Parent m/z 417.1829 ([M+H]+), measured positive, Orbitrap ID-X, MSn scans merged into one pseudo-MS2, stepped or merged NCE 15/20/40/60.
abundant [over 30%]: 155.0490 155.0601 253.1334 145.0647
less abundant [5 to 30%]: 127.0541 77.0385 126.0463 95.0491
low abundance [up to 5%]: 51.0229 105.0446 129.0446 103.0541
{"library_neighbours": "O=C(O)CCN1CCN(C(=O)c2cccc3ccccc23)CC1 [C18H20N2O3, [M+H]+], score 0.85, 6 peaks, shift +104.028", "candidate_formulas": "C23H21FN6O (-1.1 ppm), C13H27F2N6O5P (+1.8 ppm), C18H30ClN4O3P (+2.9 ppm), C10H25F5N8O2S (+3.6 ppm), C11H24F3N10O2P (-4.1 ppm); 68 CHNOPSFCl formulas within 5 ppm", "formula": "C23H21FN6O", "groups": "amide; tertiary amine; benzene ring; piperazine; aryl fluoride", "smiles": "O=C(c1cccc2ccccc12)N1CCN(Cc2nnnn2-c2cccc(F)c2)CC1"}
